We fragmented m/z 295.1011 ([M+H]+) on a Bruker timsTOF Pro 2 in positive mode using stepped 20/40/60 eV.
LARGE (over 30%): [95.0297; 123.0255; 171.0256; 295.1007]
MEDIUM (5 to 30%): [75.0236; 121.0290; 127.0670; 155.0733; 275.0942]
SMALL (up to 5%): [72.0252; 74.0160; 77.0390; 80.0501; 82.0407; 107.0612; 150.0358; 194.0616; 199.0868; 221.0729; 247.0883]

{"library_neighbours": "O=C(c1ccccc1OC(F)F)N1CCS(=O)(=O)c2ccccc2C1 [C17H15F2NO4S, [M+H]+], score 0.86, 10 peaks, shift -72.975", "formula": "C13H12F2N4O2", "smiles": "O=C(c1ccccc1OC(F)F)N1CCn2cnnc2C1"}
